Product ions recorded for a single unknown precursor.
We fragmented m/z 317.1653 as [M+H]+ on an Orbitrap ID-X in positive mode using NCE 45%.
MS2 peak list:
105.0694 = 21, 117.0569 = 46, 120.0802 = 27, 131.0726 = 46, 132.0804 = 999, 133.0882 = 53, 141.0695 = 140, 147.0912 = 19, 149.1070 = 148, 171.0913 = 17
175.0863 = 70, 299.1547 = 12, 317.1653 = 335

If [M+H]+ is correct, the neutral compound is 317.1653 - 1.0073 = 316.1580 Da.
Searched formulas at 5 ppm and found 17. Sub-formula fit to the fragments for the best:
C13H22ClFN6 +0.5 ppm, 89%
C8H19F3N8O2 -0.9 ppm, 97%
C21H20N2O +1.5 ppm, 99%
C18H21FN2O2 -2.2 ppm, 100%
Coverage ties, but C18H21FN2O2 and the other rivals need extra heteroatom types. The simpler C21H20N2O is right (+1.5 ppm; RDBE 13).
Fragment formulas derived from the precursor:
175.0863 C10H11N2O+, loss of C11H10
149.1070 C9H13N2+, loss of C12H8O
141.0695 C11H9+, loss of C10H12N2O
133.0882 C9H11N+, loss of C12H10NO
132.0804 C9H10N+, loss of C12H11NO
Candidate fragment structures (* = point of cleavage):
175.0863 *C(=O)NCc1ccc(C2CC2)nc1
149.1070 *NCc1ccc(C2CC2)nc1
141.0695 *Cc1cccc2ccccc12
133.0882 *Cc1ccc(C2CC2)nc1
Everything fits O=C(Cc1cccc2ccccc12)NCc1ccc(C2CC2)nc1, a C21H20N2O molecule.
Alternative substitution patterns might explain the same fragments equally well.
